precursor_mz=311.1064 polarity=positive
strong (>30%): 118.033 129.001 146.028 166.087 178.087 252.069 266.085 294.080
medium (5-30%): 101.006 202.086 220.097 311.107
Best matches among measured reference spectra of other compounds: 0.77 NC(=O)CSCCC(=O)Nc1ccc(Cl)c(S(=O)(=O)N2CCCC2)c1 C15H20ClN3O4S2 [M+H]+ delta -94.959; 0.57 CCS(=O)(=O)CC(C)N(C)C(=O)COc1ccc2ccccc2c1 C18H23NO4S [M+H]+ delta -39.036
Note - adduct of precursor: [M+H]+
Deduce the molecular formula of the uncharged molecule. C14H18N2O4S
State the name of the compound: 3-[(carbamoylmethyl)sulfanyl]-N-(3,4-dihydro-2H-1,5-benzodioxepin-7-yl)propanamide
Structure, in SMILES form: NC(=O)CSCCC(=O)Nc1ccc2c(c1)OCCCO2
Which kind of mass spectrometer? Bruker timsTOF Pro 2
Which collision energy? 20 eV
Collision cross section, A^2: 173.9
